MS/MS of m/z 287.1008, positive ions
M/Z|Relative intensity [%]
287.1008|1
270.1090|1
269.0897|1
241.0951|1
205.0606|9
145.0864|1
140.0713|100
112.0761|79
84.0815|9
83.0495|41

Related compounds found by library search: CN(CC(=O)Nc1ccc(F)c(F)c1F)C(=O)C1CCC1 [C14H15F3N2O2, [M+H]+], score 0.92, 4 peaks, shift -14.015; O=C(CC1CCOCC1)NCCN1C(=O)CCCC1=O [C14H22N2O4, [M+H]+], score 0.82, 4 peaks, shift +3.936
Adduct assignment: [M+H]+
Possible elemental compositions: C8H19N2O7P (+1.9 ppm), C13H13F3N2O2 (+2.1 ppm), C9H15N6O3P (-2.8 ppm), C15H20ClFS (-8.1 ppm), C8H16F2N4O3S (+8.4 ppm); 37 CHNOPSFCl formulas within 10 ppm
Predicted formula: C13H13F3N2O2
Interpreted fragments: 140.0713 C7H10NO2+, 112.0761 C6H10NO+, 83.0495 C5H7O+
Top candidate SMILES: c1cc(NC(=O)CNC(=O)C2CCC2)c(F)c(F)c1F
Instrument: Bruker timsTOF Pro 2
Energy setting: 20 eV
Collision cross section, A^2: 226.8
